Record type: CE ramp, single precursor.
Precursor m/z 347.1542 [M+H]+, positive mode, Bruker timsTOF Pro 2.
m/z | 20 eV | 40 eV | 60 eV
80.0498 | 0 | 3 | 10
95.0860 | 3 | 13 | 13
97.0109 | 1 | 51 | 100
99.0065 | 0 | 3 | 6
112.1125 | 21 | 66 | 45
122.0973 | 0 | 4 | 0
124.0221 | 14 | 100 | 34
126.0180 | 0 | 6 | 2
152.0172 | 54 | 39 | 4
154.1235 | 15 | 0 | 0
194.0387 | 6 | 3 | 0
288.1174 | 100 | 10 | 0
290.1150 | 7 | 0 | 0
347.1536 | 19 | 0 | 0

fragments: 288.1174 C15H18N3OS+; 154.1235 C9H16NO+; 124.0221 C6H6NS+; 112.1125 C7H14N+; 95.0860 C7H11+; 80.0498 C5H6N+
formula: C17H22N4O2S
smiles: n1c(C2(NC(C)=O)CCCCCC2)noc1-c1scnc1C1CC1
